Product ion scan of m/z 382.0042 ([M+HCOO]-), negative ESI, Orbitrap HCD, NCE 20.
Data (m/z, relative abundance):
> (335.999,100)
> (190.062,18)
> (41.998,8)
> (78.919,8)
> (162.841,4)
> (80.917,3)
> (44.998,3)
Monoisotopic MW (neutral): 337.0062
Determine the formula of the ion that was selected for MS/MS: C14H13BrN3O5-
Interpreted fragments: 335.999 C13H11BrN3O3-, 190.062 C9H8N3O2-, 78.919 Br-, 41.998 CNO-
What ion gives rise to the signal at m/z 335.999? C13H11BrN3O3-
What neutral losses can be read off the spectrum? CH2O2 (formic acid from the adduct) to 335.999
Which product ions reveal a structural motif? 78.919 = bromide, 41.998 = cyanate
MolecularFormula: C13H12BrN3O3
Calc. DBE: 9
Moieties: amide; pyridine; furan; aryl bromide
Write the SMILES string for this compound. O=C(NCCNC(=O)c1ccc(Br)o1)c1cccnc1
